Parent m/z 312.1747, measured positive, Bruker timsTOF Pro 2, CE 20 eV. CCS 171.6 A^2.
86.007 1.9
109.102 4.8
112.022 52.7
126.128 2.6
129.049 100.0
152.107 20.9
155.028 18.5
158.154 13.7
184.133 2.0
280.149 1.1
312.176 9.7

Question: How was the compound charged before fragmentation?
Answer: [M+H]+
Question: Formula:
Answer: C15H25N3O2S
Question: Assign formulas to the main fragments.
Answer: 158.154 C9H20NO+; 155.028 C6H7N2OS+; 152.107 C9H14NO+; 129.049 C5H9N2S+; 112.022 C5H6NS+
Question: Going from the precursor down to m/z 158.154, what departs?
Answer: C6H6N2OS
Question: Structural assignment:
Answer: COCCC1(CNC(=O)NC(C)c2nccs2)CCCC1
Question: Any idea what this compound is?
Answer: 3-{[1-(2-methoxyethyl)cyclopentyl]methyl}-1-[1-(1,3-thiazol-2-yl)ethyl]urea
